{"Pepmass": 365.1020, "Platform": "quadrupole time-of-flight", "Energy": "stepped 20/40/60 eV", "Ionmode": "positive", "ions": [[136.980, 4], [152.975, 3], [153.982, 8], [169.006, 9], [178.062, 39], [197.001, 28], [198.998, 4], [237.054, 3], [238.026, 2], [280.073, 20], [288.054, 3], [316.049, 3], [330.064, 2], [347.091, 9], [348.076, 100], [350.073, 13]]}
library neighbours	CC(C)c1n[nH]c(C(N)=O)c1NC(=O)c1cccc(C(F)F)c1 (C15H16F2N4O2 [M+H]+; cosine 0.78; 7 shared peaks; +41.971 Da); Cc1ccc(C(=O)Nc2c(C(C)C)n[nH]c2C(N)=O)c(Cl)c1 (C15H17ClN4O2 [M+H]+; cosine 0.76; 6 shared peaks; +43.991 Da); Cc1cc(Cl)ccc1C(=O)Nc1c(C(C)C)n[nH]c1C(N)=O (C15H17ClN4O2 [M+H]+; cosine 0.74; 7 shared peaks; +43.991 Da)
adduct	[M+H]+
formula	C16H17ClN4O4
precursor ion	C16H18ClN4O4+
groups	ester, amide, methoxy, benzene ring, pyrazole, aryl chloride
smiles	COC(=O)c1ccc(Cl)c(C(=O)Nc2c(C(C)C)n[nH]c2C(N)=O)c1
name	methyl 3-{[5-carbamoyl-3-(propan-2-yl)-1H-pyrazol-4-yl]carbamoyl}-4-chlorobenzoate
